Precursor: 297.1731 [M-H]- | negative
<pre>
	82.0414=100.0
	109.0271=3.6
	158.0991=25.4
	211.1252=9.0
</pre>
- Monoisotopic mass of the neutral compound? 298.1794
- Which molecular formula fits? C17H22N4O
- Ion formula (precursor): C17H21N4O-
- what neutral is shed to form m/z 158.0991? C6H9N3O
- Top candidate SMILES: Cc1n[nH]nc1C(=O)NC1CCCc2ccc(C(C)C)cc21
- MS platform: Bruker timsTOF Pro 2
- Which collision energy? 60 eV
- CCS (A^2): 193.4
